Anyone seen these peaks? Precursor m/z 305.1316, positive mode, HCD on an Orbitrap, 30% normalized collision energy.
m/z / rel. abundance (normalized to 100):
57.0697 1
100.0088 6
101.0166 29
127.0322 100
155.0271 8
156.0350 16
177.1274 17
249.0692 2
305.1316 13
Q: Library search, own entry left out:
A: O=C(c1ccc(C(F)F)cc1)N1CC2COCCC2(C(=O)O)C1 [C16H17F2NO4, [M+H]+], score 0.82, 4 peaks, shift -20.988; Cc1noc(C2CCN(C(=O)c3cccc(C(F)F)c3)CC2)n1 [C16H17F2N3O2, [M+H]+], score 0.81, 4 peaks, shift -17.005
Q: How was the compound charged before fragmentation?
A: [M+H]+
Q: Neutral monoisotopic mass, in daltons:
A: 304.1245
Q: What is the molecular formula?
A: C16H20N2O2S
Q: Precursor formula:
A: C16H21N2O2S+
Q: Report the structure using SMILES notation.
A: CC(Oc1ccc(C(C)(C)C)cc1)C(=O)Nc1nccs1
